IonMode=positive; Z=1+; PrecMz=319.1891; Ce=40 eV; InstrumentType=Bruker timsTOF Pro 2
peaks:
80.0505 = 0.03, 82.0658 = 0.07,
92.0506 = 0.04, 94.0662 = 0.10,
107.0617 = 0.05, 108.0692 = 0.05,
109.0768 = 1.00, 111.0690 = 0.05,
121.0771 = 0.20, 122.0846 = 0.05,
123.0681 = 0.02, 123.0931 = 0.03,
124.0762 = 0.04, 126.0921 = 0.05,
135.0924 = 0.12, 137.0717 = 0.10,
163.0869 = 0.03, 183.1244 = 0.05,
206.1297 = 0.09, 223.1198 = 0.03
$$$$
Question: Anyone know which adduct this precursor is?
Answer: [M+H]+
Question: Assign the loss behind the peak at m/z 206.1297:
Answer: C4H7N3O
Question: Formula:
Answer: C15H22N6O2
Question: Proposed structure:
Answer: COC1CN(C(=O)Cn2nc(C)cc2C)CC1c1cn(C)nn1
